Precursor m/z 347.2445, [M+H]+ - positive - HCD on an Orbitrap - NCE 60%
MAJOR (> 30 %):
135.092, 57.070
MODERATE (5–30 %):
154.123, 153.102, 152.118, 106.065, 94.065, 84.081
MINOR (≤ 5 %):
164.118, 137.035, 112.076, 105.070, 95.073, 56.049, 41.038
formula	C19H30N4O2
smiles	CC(C)(C)C(=O)N1CCCC(C(=O)NCc2cccc(N(C)C)n2)C1
